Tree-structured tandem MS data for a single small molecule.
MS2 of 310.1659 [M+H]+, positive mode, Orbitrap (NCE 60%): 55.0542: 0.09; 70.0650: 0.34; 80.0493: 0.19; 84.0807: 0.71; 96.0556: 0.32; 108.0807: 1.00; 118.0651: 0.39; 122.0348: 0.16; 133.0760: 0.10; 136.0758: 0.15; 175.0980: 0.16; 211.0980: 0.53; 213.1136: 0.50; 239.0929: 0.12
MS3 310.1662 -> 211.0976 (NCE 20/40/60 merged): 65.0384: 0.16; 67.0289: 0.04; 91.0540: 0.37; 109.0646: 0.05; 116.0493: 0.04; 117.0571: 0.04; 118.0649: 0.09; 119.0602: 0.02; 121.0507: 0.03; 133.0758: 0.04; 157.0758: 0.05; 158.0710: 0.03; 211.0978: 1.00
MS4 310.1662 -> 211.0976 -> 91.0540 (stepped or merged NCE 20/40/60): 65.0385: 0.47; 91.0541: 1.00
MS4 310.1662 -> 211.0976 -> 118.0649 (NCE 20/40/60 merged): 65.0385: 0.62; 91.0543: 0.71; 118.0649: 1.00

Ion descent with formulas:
C17H20N5O+ -(C5H9NO)-> C12H11N4+ -(C5H4N4)-> C7H7+
{"formula": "C17H19N5O", "smiles": "Cc1cccc(-c2nc3nc(CN4CCCC4)cc(=O)n3[nH]2)c1", "name": "2-(3-METHYLPHENYL)-5-[(PYRROLIDIN-1-YL)METHYL]-4H,7H-[1,2,4]TRIAZOLO[1,5-A]PYRIMIDIN-7-ONE"}
